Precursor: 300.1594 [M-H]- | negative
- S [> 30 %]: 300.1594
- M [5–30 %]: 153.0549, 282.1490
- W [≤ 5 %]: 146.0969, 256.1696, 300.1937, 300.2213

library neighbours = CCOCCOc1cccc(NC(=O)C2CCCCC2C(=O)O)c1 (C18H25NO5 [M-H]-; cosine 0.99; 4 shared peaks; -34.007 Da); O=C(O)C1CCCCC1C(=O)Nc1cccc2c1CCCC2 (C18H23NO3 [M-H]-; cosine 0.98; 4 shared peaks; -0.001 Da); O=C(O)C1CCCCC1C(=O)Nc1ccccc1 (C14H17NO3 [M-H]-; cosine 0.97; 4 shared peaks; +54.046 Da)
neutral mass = 301.1678
formula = C18H23NO3
fragments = 282.1490 C18H20NO2-, 256.1696 C17H22NO-, 153.0549 C8H9O3-
groups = carboxylic acid, amide, benzene ring
smiles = O=C(O)C1CCCCC1C(=O)Nc1ccc2c(c1)CCCC2
name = 2-(5,6,7,8-tetrahydronaphthalen-2-ylcarbamoyl)cyclohexanecarboxylic acid
instrument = Orbitrap ID-X
collision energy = NCE 20
